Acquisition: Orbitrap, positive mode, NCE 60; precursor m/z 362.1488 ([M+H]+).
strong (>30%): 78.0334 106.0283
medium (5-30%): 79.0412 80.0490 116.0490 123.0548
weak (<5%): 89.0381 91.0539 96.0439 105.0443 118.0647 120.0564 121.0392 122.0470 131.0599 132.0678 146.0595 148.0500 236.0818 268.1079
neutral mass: 361.1426
diagnostic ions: 91.0539 = benzyl/tropylium
formula: C21H19N3O3
rdbe: 14
groups: amide, methoxy, benzene ring, pyridine
smiles: COc1ccc(C=NNC(=O)c2cccnc2)cc1COc1ccccc1
